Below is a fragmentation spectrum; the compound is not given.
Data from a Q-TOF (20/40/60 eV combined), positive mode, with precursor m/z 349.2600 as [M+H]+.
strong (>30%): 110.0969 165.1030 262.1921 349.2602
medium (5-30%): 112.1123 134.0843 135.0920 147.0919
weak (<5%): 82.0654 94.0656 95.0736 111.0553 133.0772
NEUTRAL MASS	348.2525
PRECURSOR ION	C19H33N4O2+
FRAGMENTS	262.1921 C15H24N3O+, 165.1030 C9H13N2O+, 110.0969 C7H12N+
NEUTRAL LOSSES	C4H9NO (morpholine) to 262.1921
FORMULA	C19H32N4O2
RDBE	6
GROUPS	tertiary amine, piperidine, morpholine, imidazole
SMILES	Cn1ccnc1C1OCCC1CN1CCC(CN2CCOCC2)CC1
